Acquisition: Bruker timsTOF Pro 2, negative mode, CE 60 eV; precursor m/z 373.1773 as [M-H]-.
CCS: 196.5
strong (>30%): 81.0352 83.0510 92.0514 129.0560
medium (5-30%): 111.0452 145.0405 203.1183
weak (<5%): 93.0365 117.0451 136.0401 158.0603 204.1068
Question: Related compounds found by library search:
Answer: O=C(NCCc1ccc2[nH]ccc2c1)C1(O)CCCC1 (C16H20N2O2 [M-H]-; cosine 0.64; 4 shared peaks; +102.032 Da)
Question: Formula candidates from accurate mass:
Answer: C13H32ClN4O4P (-1.1 ppm), C20H26N2O5 (+1.1 ppm), C16H30F3O4P (+3.2 ppm), C13H24ClFN10 (-3.3 ppm); 76 CHNOPSFCl formulas within 10 ppm
Question: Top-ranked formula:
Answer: C20H26N2O5
Question: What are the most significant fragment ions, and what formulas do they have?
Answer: 129.0560 C6H9O3-; 92.0514 C6H6N-; 83.0510 C5H7O-
Question: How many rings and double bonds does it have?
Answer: 9
Question: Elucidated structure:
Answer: O=C(COC(=O)C1(O)CCCC1)Nc1ccccc1C(=O)NC1CCCC1
Question: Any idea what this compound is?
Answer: {[2-(cyclopentylcarbamoyl)phenyl]carbamoyl}methyl 1-hydroxycyclopentane-1-carboxylate
